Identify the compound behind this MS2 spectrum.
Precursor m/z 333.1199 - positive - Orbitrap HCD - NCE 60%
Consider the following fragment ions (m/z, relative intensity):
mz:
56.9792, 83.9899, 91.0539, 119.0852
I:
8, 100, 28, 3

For [M+H]+ the neutral molecule weighs 333.1199 - 1.0073 = 332.1126.
Neutral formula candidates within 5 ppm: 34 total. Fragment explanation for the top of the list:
C16H20N4S2 -0.9 ppm, 100%
C13H18F2N4O2S +2.3 ppm, 100%
C18H21ClN2S +3.7 ppm, 100%
Coverage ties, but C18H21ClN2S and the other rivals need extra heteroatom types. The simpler C16H20N4S2 is right (-0.9 ppm; RDBE 9).
Here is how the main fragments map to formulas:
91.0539 C7H7+, loss of C9H14N4S2; benzyl/tropylium
56.9792 C2HS+, loss of C14H20N4S
Candidate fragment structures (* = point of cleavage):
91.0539 *C(*)c1ccccc1
It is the C16H20N4S2 compound drawn as CCCSCc1nnc2sc(C(CC)c3ccccc3)nn12.
